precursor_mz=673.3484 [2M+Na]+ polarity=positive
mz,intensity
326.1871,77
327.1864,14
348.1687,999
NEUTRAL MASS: 325.1790
FORMULA: C19H23N3O2
INSTRUMENT: Bruker timsTOF Pro 2
COLLISION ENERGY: 20 eV
CCS: 247.9
